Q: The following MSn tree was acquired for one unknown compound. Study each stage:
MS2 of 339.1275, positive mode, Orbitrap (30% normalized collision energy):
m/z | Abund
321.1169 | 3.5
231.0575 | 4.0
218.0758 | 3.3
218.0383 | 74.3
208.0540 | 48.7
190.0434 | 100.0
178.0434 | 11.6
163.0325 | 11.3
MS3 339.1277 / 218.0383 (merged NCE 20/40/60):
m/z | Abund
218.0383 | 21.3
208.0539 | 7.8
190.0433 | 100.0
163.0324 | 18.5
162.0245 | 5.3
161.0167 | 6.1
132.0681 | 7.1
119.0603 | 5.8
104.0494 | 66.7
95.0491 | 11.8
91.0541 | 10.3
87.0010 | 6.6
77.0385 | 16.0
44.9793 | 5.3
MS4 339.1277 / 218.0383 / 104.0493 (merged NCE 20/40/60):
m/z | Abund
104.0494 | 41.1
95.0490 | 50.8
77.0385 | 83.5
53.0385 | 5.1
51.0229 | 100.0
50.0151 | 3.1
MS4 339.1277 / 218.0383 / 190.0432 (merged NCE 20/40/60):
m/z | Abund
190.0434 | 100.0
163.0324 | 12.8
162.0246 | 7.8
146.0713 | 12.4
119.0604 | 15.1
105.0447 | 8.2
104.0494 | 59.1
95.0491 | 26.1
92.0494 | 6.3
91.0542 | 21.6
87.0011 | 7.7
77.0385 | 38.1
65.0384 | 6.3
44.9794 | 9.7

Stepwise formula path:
C18H19N4OS+, minus C8H11N gives C10H8N3OS+, minus C3H2N2OS gives C7H6N+
C18H19N4OS+, minus C8H11N gives C10H8N3OS+, minus CO gives C9H8N3S+
Q: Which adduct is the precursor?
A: [M+H]+
Q: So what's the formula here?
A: C18H18N4OS
Q: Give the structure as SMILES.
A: CCc1cccc(NC(=O)CSc2ncnn2-c2ccccc2)c1
